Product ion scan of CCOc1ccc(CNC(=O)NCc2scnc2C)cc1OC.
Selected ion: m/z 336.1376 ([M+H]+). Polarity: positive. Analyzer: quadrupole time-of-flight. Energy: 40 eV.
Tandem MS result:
100.0222 56
112.0224 90
113.0301 74
122.0370 32
127.0331 43
137.0602 459
152.0708 21
155.0282 999
165.0917 58
Collision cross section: 169.3
